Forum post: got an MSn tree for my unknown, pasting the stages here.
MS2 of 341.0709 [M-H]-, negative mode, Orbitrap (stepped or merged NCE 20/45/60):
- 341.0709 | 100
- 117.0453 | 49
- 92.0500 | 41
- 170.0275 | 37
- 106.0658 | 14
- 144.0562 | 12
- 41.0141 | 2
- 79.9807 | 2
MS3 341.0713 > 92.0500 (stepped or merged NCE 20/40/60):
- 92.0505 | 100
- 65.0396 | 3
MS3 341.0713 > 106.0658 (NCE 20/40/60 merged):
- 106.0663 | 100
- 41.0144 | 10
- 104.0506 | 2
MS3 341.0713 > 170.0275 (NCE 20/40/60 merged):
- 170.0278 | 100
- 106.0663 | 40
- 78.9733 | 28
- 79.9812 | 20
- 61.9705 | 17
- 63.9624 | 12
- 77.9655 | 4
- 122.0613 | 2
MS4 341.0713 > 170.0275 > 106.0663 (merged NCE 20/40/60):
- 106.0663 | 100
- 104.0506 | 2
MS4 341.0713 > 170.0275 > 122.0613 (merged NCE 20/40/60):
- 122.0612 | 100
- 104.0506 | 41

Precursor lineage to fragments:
C16H13N4O3S- -(C9H5N3O)-> C7H8NO2S- -(OS)-> C7H8NO-
FORMULA	C16H14N4O3S
SMILES	Cc1ccc(S(=O)(=O)NC(=O)c2cnn(-c3ccccc3)n2)cc1
